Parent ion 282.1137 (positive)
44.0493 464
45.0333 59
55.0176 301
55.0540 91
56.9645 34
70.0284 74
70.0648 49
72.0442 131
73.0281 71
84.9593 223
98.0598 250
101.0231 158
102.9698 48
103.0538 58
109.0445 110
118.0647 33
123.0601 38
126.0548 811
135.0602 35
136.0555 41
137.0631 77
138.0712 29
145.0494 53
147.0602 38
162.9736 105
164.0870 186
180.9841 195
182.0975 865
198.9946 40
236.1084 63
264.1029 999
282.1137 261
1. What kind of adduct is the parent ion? [M+H]+
2. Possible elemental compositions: C14H16FNO4 (+0.3 ppm), C8H17FN5O3P (+4.0 ppm), C17H15NO3 (+4.4 ppm), C9H16F5NO3 (+4.9 ppm); 14 CHNOPSFCl formulas within 5 ppm
3. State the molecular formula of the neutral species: C14H16FNO4
4. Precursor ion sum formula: C14H17FNO4+
5. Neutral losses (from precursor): H2O (water) to 264.1029
6. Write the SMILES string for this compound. O=C(O)CCC(=O)N1CCOC(c2ccc(F)cc2)C1
7. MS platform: Orbitrap ID-X
8. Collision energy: merged NCE 20/30/60
